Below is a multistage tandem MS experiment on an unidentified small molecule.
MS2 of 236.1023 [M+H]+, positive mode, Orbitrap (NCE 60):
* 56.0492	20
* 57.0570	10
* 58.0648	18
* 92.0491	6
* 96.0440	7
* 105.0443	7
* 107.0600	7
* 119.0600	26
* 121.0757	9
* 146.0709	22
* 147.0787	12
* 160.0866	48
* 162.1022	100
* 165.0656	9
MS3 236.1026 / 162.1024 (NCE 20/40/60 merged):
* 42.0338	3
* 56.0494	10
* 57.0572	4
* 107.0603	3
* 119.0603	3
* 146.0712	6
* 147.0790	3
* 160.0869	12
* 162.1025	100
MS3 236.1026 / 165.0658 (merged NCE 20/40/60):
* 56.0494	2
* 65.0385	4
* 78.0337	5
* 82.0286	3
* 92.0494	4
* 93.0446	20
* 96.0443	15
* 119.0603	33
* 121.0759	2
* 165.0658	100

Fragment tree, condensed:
C11H14N3O3+, minus C2H2O3 gives C9H12N3+
C11H14N3O3+, minus C3H5NO gives C8H9N2O2+
- Based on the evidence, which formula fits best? C11H13N3O3
- Best-matching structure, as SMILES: CN1CCN(c2cccc(C(=O)O)n2)CC1=O
